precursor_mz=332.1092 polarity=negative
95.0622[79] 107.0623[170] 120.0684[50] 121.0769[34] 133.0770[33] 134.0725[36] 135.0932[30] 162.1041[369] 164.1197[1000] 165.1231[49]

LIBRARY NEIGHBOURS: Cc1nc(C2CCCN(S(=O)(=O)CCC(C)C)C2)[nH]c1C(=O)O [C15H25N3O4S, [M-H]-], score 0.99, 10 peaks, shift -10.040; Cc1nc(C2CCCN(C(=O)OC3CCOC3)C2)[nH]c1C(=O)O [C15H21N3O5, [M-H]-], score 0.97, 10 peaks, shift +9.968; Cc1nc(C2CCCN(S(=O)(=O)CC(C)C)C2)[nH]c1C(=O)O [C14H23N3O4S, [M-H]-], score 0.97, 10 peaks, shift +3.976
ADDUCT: [M-H]-
NEUTRAL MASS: 333.1159
CANDIDATE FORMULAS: C21H16FNO2 (-0.1 ppm), C13H20FN3O4S (+1.9 ppm), C9H25ClN5O2PS (+2.9 ppm); 66 CHNOPSFCl formulas within 10 ppm
FORMULA: C13H20FN3O4S
PRECURSOR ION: C13H19FN3O4S-
RDBE: 5
SMILES: Cc1nc(C2CCCN(S(=O)(=O)CCCF)C2)[nH]c1C(=O)O
NAME: 2-[1-(3-fluoropropanesulfonyl)piperidin-3-yl]-4-methyl-1H-imidazole-5-carboxylic acid
INSTRUMENT: Bruker timsTOF Pro 2
COLLISION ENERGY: 60 eV
CCS: 167.3
